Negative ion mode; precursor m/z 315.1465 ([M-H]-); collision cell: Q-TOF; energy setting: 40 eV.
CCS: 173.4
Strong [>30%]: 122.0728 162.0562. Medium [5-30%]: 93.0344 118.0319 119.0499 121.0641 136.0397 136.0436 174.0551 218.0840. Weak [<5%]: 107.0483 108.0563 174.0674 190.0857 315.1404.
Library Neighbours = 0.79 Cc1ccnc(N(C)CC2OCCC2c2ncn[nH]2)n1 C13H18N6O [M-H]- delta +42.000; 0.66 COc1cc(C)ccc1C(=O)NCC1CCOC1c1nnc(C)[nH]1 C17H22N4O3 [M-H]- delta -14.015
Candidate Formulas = C16H20N4O3 (+0.7 ppm), C14H22F2N4S (+1.4 ppm), C9H17FN10O2 (+5.6 ppm), C16H23ClF2N2 (+6.3 ppm), C10H22F2N4O5 (-6.5 ppm); 38 CHNOPSFCl formulas within 10 ppm
Formula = C16H20N4O3
Rdbe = 9
Smiles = COc1ccccc1C(=O)NCC1CCC(c2nc(C)n[nH]2)O1
